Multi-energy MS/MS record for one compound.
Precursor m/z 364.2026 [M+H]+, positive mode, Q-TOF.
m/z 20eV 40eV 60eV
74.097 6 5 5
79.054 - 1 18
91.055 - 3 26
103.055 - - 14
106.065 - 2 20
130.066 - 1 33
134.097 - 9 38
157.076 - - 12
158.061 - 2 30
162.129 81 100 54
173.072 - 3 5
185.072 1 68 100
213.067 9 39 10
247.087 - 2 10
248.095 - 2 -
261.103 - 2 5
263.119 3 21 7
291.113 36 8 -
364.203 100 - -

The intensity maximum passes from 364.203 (C22H26N3O2+) at low energy to 185.072 (C11H9N2O+) at high energy.
FRAGMENTS	291.113 C18H15N2O2+; 263.119 C17H15N2O+; 247.087 C16H11N2O+; 213.067 C12H9N2O2+; 185.072 C11H9N2O+; 162.129 C11H16N+; 158.061 C10H8NO+; 157.076 C10H9N2+
FORMULA	C22H25N3O2
SMILES	CCN(CC)C(C(=O)Nc1cc(-c2ncco2)ccc1C)c1ccccc1
